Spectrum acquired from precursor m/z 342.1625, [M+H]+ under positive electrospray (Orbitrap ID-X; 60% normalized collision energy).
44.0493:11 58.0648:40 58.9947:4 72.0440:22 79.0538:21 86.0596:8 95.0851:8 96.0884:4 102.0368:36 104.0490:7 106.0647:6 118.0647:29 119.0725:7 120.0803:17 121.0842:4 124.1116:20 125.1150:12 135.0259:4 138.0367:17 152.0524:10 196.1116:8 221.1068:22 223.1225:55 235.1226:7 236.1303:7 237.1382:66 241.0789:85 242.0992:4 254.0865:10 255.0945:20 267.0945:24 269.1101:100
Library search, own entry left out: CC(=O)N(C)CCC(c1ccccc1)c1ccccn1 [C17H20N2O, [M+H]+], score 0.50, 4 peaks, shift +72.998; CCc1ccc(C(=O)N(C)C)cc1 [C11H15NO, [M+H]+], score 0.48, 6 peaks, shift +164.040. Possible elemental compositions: C14H23F4N3S (+1.0 ppm), C21H24ClNO (+1.7 ppm), C19H23N3OS (-2.8 ppm), C11H22ClF2N7O (+2.9 ppm), C13H28ClN3O3S (+3.6 ppm); 24 CHNOPSFCl formulas within 5 ppm. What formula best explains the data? C19H23N3OS. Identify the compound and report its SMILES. Cc1cccc(-c2nc3c(c(SCC(=O)N(C)C)n2)CCCC3)c1.
